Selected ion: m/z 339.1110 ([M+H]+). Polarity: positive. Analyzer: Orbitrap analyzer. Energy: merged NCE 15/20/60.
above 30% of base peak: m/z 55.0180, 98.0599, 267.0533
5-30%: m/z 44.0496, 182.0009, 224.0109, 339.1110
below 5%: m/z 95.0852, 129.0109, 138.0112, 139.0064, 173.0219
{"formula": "C16H19ClN2O4", "smiles": "CC1(C)COCCN1C(=O)CCn1c(=O)oc2cc(Cl)ccc21"}
